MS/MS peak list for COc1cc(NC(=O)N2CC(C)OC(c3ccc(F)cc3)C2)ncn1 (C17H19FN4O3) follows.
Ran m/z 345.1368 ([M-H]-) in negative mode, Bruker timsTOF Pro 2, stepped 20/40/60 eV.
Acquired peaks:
strong (>30%): 109.0277 [C6H5O2-] 124.0512 [C5H6N3O-] 150.0717 [C9H9FN-] 345.1388 [C17H18FN4O3-]
medium (5-30%): 174.0923 [C11H12NO-] 194.0998 [C11H13FNO-]
weak (<5%): 194.0925 [C9H12N3O2-] 194.1100
